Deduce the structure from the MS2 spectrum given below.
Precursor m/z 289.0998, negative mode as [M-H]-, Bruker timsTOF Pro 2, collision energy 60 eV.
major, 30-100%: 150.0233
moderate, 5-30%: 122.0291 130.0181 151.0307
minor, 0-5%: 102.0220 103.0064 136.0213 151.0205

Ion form [M-H]-; neutral M computed as 289.0998 + 1.0073 = 290.1071.
Elemental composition C15H15FN2O3 (+1.4 ppm, RDBE 9), picked from 41 formulas within 10 ppm.
Breaking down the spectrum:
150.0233 C7H3FN2O-, loss of C8H11O2
122.0291 C6H3FN2-, loss of C9H11O3
102.0220 C6H2N2-, loss of C9H12FO3
Likely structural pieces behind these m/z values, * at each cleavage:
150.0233 *N(*)c1nc2cc(F)ccc2o1
Note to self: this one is O=C(O)C12CCCC1CN(c1nc3cc(F)ccc3o1)C2, C15H15FN2O3.
